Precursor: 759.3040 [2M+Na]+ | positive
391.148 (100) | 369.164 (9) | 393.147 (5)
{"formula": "C18H25FN2O3S", "instrument": "Bruker timsTOF Pro 2", "collision_energy": "stepped 20/40/60 eV", "ccs": "260.0"}
